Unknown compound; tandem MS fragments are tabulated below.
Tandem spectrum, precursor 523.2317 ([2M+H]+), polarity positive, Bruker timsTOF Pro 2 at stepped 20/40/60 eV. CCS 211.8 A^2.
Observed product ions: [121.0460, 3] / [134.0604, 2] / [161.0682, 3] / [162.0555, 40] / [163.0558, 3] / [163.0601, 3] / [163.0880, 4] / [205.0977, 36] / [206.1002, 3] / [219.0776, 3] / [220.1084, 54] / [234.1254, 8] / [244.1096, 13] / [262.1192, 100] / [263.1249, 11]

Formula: C13H15N3O3
Smiles: CC(=O)Nc1cccc(C(=O)N2CCNC(=O)C2)c1
